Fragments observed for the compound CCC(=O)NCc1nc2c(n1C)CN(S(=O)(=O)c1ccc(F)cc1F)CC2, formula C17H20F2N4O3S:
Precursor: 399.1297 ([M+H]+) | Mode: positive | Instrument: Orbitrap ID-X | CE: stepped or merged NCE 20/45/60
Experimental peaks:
148.0871 / 100 <C8H10N3+>, 399.1295 / 45 <C17H21F2N4O3S+>, 147.0791 / 37 <C8H9N3+>, 326.0773 / 10 <C14H14F2N3O2S+>, 314.0779 / 4 <C13H14F2N3O2S+>, 132.0558 / 4 <C7H6N3+>, 133.0632 / 3 <C7H7N3+>, 109.0757 / 2 <C6H9N2+>
